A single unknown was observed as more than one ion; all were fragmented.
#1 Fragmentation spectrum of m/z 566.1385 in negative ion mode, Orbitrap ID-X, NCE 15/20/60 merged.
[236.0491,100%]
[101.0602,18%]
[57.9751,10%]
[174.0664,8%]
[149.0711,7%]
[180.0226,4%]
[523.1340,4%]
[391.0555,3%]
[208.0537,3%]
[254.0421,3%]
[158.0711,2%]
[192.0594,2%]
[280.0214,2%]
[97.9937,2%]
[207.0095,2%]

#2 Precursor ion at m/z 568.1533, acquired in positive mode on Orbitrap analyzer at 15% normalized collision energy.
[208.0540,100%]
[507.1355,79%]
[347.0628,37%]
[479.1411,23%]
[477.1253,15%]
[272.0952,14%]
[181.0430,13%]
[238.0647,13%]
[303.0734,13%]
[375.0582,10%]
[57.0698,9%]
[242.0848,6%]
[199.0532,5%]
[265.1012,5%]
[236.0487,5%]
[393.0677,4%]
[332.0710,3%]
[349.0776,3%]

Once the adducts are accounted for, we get 567.1458 from 566.1385 as [M-H]-, 567.1460 from 568.1533 as [M+H]+.
{"formula": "C23H29N5O8S2", "fragments": "from the [M+H]+ precursor, 507.1355 C22H27N4O6S2+; 479.1411 C21H27N4O5S2+; 477.1253 C21H25N4O5S2+; 347.0628 C15H15N4O2S2+; 208.0540 C9H10N3OS+", "smiles": "CCC=C(C(=O)NC1C(=O)N2C(C(=O)OCOC(=O)C(C)(C)C)=C(COC(N)=O)CSC12)c1csc(N)n1", "name": "Cefcapene pivoxil"}
